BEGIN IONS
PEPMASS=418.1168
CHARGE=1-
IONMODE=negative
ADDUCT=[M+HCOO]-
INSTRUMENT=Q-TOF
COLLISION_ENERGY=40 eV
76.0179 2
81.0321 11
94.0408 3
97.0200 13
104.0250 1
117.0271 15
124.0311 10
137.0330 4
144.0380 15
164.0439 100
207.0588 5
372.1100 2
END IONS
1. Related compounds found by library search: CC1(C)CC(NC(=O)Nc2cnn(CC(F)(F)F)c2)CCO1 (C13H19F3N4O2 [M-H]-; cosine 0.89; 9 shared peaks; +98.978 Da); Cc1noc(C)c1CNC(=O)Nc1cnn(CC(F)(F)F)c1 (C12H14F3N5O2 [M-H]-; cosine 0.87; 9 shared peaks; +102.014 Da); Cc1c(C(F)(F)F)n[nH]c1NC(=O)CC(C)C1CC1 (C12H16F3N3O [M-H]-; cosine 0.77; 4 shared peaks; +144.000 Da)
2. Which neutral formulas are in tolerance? C15H18F3N5OS (+0.5 ppm), C20H15N5O3 (+3.0 ppm), C18H17F2N5S (+3.5 ppm), C15H21F2N5S2 (-5.5 ppm), C14H26ClFNO5P (-9.4 ppm); 100 CHNOPSFCl formulas within 10 ppm
3. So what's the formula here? C15H18F3N5OS
4. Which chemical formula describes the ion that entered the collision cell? C16H19F3N5O3S-
5. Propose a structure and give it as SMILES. O=C(NCCN1CCc2sccc2C1)Nc1cnn(CC(F)(F)F)c1
